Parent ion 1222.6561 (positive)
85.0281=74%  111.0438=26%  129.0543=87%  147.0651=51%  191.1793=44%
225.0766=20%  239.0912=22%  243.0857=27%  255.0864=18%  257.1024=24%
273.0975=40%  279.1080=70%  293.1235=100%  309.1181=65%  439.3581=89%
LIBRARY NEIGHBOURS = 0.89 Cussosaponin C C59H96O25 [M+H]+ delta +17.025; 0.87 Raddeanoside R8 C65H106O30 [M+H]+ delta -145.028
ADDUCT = [M+NH4]+
FORMULA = C59H96O25
CLASS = Prenol lipids / Terpene glycosides
SMILES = CC1OC(OC2C(CO)OC(OC(=O)C34CCC(C)(C)CC3C3=CCC5C6(C)CCC(OC7OCC(O)C(O)C7OC7OC(CO)C(O)C(O)C7OC7OC(C)C(O)C(O)C7O)C(C)(C)C6CCC5(C)C3(C)CC4)C(O)C2O)C(O)C(O)C1O
INSTRUMENT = Orbitrap ID-X
COLLISION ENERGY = 20% (normalized)
